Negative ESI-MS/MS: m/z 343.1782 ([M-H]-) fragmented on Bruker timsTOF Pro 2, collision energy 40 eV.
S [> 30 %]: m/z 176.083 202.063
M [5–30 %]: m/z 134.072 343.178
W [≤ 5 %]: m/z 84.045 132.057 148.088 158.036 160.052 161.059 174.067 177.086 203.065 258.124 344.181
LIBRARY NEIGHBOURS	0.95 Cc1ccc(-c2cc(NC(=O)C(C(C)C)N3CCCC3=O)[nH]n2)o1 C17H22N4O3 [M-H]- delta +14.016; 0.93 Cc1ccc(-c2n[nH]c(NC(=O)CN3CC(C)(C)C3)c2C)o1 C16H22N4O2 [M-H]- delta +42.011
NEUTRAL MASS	344.1848
FORMULA	C18H24N4O3
PRECURSOR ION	C18H23N4O3-
GROUPS	amide, lactam, furan, pyrazole
SMILES	Cc1ccc(-c2n[nH]c(NC(=O)C(C(C)C)N3CCCC3=O)c2C)o1
